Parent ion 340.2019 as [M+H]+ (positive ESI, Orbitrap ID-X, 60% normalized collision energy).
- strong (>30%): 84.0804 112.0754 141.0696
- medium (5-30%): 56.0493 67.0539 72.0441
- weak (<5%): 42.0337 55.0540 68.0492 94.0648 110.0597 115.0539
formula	C20H25N3O2
smiles	CN(C)C(=O)N1CCC(C(=O)NCc2cccc3ccccc23)CC1
